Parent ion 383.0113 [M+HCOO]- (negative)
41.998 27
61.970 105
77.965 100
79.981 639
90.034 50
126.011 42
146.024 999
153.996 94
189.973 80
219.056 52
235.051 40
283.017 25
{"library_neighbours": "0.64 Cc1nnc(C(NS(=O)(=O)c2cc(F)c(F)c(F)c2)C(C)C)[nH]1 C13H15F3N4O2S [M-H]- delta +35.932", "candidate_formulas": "C12H5ClF2N6O2 (+0.1 ppm), C14H11ClN2O4S (+0.9 ppm), C13H9ClFN4O2P (-1.4 ppm), C12H7FN4O5S (+2.9 ppm), C16H7F4O2P (+3.3 ppm); 69 CHNOPSFCl formulas within 5 ppm", "formula": "C14H11ClN2O4S", "fragments": "189.973 C6H5ClNO2S-; 153.996 C6H4NO2S-; 146.024 C8H4NO2-; 126.011 C6H5ClN-; 90.034 C6H4N-; 79.981 H2NO2S-; 77.965 NO2S-; 61.970 NOS-", "diagnostic_ions": "41.998 = cyanate", "class": "Organoheterocyclic compounds > Isoindoles and derivatives > Isoindolines", "groups": "lactam, alcohol, sulfonamide, benzene ring, aryl chloride", "smiles": "NS(=O)(=O)c1cc(C2(O)NC(=O)c3ccccc32)ccc1Cl", "name": "chlorthalidone", "instrument": "Orbitrap ID-X", "collision_energy": "60% (normalized)"}
